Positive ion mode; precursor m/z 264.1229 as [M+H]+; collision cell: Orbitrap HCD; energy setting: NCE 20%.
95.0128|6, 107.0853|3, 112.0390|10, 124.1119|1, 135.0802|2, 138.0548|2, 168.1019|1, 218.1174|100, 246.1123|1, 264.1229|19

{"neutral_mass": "263.1158", "candidate_formulas": "C14H17NO4 (-0.5 ppm), C9H18ClN5O2 (+2.7 ppm), C7H17N7O2S (-3.1 ppm), C11H18FNO5 (-4.9 ppm); 9 CHNOPSFCl formulas within 5 ppm", "formula": "C14H17NO4", "fragments": "218.1174 C13H16NO2+; 112.0390 C5H6NO2+; 95.0128 C5H3O2+", "neutral_losses": "CH2O2 (formic acid (or H2O + CO)) to 218.1174", "rdbe": "7", "groups": "carboxylic acid, amide, pyrrolidine, furan", "smiles": "O=C(O)C1CC2CCCCC2N1C(=O)c1ccco1", "name": "1-(furan-2-carbonyl)-octahydro-1H-indole-2-carboxylic acid"}
